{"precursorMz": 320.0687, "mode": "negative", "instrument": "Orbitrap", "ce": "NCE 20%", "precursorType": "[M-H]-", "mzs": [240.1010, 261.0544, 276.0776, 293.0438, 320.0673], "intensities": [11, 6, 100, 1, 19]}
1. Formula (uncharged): C16H16ClNO4
2. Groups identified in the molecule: carboxylic acid, ester, benzene ring, aryl chloride
3. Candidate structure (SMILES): CCOC(=O)c1cc(-c2cc(Cl)ccc2C(=O)O)n(C)c1C
4. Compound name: 4-Chloro-2-(4-(ethoxycarbonyl)-1,5-dimethyl-1H-pyrrol-2-yl)benzoic acid
